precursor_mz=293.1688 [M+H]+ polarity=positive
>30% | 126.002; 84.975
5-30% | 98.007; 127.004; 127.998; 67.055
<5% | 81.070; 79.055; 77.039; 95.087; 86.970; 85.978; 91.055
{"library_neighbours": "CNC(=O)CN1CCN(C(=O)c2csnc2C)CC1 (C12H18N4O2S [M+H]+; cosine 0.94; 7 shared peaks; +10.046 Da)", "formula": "C16H24N2OS", "fragments": "126.002 C5H4NOS+; 98.007 C4H4NS+; 81.070 C6H9+; 79.055 C6H7+; 67.055 C5H7+", "smiles": "Cc1nscc1C(=O)N1CCCC2(CCCCCC2)C1", "instrument": "Bruker timsTOF Pro 2", "collision_energy": "60 eV", "ccs": "168.5"}
